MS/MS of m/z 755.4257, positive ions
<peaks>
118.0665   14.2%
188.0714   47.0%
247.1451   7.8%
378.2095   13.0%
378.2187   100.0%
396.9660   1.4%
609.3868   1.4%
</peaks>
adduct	[2M+H]+
neutral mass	377.2103
formula	C23H27N3O2
fragments	378.2187 C23H28N3O2+; 247.1451 C14H19N2O2+; 188.0714 C11H10NO2+; 118.0665 C8H8N+
smiles	CC(=O)N1CCc2cc(C(=O)N(C(C)C)C3CCCc4cccnc43)ccc21
instrument	Bruker timsTOF Pro 2
collision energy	20/40/60 eV combined
ccs	268.8
